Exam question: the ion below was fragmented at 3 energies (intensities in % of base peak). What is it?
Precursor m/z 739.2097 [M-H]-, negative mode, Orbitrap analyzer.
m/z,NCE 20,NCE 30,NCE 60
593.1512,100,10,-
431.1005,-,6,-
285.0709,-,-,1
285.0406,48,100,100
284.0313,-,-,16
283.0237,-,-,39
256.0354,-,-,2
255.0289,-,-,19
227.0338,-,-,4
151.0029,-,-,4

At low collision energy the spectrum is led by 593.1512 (C27H29O15-); at high energy, 285.0406 (C15H9O6-) takes over.
FORMULA: C33H40O19
SMILES: CC1OC(Oc2c(-c3ccc(O)cc3)oc3cc(OC4OC(C)C(O)C(O)C4OC4OC(CO)C(O)C(O)C4O)cc(O)c3c2=O)C(O)C(O)C1O
NAME: Grosvenorine
MAIN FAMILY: Crassulaceae
